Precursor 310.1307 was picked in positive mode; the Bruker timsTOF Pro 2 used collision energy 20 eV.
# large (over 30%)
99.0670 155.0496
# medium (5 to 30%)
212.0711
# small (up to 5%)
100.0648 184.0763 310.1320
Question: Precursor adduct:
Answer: [M+H]+
Question: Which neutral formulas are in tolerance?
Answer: C10H20ClF4N3O (+1.0 ppm), C16H15N5O2 (+2.7 ppm), C11H16ClN9 (+5.5 ppm); 32 CHNOPSFCl formulas within 10 ppm
Question: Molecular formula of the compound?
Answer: C16H15N5O2
Question: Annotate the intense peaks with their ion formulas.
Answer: 212.0711 C13H10NO2+, 155.0496 C11H7O+, 99.0670 C3H7N4+
Question: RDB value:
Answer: 12
Question: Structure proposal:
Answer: Cc1nc(NC(=O)CNC(=O)c2ccc3ccccc3c2)n[nH]1
